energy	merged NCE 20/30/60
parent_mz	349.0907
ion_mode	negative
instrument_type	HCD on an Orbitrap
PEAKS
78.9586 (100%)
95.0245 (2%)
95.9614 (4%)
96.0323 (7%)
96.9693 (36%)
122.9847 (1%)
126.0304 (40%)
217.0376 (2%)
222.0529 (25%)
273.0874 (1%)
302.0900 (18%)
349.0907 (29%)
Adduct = [M-H]-
Neutral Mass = 350.0991
Formula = C11H19N4O7P
Name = Dextrorotation nimorazole phosphate ester
Smiles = Cc1ncc([N+](=O)[O-])n1CC(CN1CCOCC1)OP(=O)(O)O
